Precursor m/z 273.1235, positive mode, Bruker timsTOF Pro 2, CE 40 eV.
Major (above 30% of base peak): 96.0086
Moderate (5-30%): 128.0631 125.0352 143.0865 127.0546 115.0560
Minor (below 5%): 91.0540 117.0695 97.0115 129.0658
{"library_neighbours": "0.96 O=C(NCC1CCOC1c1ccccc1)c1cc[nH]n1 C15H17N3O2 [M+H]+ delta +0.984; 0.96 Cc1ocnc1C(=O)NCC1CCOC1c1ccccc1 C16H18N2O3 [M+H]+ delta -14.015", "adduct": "[M+H]+", "candidate_formulas": "C15H16N2O3 (+0.5 ppm), C8H13FN8O2 (+6.2 ppm), C13H15F3N2O (+9.5 ppm), C10H22FO5P (-9.8 ppm); 28 CHNOPSFCl formulas within 10 ppm", "formula": "C15H16N2O3", "precursor_ion": "C15H17N2O3+", "fragments": "143.0865 C11H11+, 128.0631 C10H8+, 127.0546 C10H7+, 125.0352 C5H5N2O2+, 115.0560 C9H7+, 96.0086 C4H2NO2+, 91.0540 C7H7+", "diagnostic_ions": "91.0540 = benzyl/tropylium", "smiles": "O=C(NCC1CCOC1c1ccccc1)c1cocn1"}
